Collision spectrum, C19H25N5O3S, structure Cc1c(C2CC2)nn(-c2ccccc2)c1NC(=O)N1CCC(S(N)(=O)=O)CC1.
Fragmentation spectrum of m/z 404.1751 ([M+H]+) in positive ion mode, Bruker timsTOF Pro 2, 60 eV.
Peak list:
tall: m/z 240.114 [C14H14N3O+]	212.083 [C12H10N3O+]
medium: m/z 118.066	130.066	145.077	198.069	199.075	182.085
Collision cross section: 196.3
